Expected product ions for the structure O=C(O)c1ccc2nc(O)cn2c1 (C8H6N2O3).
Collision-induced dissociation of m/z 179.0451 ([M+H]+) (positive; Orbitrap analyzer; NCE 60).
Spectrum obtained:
mz 51.023; relInt 25
mz 55.018; relInt 4
mz 56.049; relInt 4
mz 66.034; relInt 8
mz 78.034; relInt 100
mz 80.049; relInt 6
mz 95.013; relInt 6
mz 96.044; relInt 18
mz 105.045; relInt 16
mz 106.029; relInt 18
mz 107.060; relInt 6
mz 112.039; relInt 13
mz 123.055; relInt 14
mz 133.040; relInt 23
mz 140.034; relInt 61
mz 151.050; relInt 45
